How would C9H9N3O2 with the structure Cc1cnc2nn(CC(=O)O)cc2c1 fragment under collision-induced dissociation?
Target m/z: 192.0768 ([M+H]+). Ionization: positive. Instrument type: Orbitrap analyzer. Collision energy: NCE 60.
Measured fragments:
peak_mz	height	Annotation
65.0386	0.10
67.0543	0.12
77.0386	0.13
79.0543	0.08
93.0575	0.08
94.0653	0.49
95.0493	0.28
104.0497	0.44
105.0450	0.19
106.0528	0.18
119.0607	0.10
121.0764	0.16
132.0561	0.12	C7H6N3+
133.0639	0.16
134.0717	0.16	C7H8N3+
146.0718	1.00	C8H8N3+
